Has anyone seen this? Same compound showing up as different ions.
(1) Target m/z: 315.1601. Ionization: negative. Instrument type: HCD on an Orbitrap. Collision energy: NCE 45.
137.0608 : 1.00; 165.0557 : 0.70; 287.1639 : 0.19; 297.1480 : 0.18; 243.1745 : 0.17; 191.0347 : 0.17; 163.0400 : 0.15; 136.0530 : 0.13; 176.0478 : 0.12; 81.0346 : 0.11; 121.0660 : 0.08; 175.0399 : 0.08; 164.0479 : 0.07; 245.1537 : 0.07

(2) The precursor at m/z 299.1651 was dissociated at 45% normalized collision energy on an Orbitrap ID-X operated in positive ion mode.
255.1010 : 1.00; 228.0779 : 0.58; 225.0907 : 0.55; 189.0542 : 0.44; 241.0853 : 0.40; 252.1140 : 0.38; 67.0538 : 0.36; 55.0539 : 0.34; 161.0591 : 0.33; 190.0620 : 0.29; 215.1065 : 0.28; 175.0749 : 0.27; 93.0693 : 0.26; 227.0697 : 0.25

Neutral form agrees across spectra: 316.1674 from 315.1601 as [M-H]-, 316.1684 from 299.1651 as [M+H-H2O]+.
FORMULA: C19H24O4
FRAGMENTS: from the [M+H-H2O]+ precursor, 255.1010 C16H15O3+, 241.0853 C15H13O3+, 228.0779 C14H12O3+, 225.0907 C15H13O2+, 189.0542 C11H9O3+
CLASS: Organooxygen compounds / Carbonyl compounds
SMILES: CCC(C)C=C(C)C=CC(=O)Cc1cc(O)c(C)c(O)c1C=O
NAME: 6-[(3E,5E,7S)-5,7-dimethyl-2-oxonona-3,5-dienyl]-2,4-dihydroxy-3-methylbenzaldehyde
